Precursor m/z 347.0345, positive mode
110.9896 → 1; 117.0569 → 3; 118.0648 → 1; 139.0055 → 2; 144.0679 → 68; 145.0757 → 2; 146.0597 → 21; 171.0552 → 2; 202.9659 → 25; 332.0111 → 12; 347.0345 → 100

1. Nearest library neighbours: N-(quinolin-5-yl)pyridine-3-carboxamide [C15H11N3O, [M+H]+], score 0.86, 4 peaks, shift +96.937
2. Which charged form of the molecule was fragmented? [M+H]+
3. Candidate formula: C17H12Cl2N2O2
4. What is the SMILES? COc1c(Cl)cc(C(=O)Nc2cccc3ncccc23)cc1Cl
5. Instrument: Orbitrap ID-X
6. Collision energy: NCE 20/45/60 merged
